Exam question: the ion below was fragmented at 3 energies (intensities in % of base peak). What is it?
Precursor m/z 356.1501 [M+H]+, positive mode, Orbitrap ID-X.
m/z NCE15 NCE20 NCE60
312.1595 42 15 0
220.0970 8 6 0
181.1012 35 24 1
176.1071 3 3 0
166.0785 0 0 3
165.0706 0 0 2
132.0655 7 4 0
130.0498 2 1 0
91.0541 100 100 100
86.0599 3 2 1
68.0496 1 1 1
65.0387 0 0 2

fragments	312.1595 C19H22NO3+; 91.0541 C7H7+
formula	C20H21NO5
smiles	O=C(OCc1ccccc1)C1CC(O)CN1C(=O)OCc1ccccc1
